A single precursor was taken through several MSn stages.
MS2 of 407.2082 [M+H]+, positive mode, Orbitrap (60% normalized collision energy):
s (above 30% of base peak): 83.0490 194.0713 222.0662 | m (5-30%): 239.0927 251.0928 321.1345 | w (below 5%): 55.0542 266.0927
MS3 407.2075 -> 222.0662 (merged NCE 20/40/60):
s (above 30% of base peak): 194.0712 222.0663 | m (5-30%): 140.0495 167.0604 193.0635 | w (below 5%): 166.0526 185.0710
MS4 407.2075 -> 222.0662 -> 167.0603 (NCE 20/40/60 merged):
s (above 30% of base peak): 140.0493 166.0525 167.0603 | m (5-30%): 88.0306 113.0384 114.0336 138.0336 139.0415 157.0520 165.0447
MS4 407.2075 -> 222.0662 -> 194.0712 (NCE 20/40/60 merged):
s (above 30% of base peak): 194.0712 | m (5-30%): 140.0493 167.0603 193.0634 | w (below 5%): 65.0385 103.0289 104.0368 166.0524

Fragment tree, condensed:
C23H27N4O3+ -(C10H19NO2)-> C13H8N3O+ -(C2HNO)-> C11H7N2+
C23H27N4O3+ -(C10H19NO2)-> C13H8N3O+ -(CO)-> C12H8N3+
Identify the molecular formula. C23H26N4O3
Which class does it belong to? Organoheterocyclic compounds / Piperidines
Putative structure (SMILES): CC(C)n1c(-c2cccc(C(=O)N3CCC4(CC3)OCCO4)c2)nc2cccnc21
